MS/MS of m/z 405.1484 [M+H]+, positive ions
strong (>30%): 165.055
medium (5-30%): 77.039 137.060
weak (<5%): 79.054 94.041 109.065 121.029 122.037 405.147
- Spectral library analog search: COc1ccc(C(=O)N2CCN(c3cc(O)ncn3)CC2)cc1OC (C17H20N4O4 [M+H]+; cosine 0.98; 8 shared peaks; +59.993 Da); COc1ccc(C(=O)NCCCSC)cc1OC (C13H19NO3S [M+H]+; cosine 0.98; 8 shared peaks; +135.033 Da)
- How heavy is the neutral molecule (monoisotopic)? 404.1406
- Possible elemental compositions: C20H24N2O5S (+1.3 ppm), C20H27ClF2O2S (+5.7 ppm), C17H34Cl2O2S2 (+8.4 ppm); 159 CHNOPSFCl formulas within 10 ppm
- Elemental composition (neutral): C20H24N2O5S
- Precursor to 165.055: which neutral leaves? C11H16N2O2S
- Total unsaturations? 10
- Structure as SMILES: COc1ccc(C(=O)N2CCN(S(=O)(=O)c3ccc(C)cc3)CC2)cc1OC
- MS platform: Bruker timsTOF Pro 2
- Collision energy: stepped 20/40/60 eV
- CCS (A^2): 198.8
